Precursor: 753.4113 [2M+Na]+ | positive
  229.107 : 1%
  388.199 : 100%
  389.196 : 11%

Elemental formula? C22H27N3O2. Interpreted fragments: 388.199 C22H27N3NaO2+. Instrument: Bruker timsTOF Pro 2. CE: 60 eV. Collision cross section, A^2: 271.8.
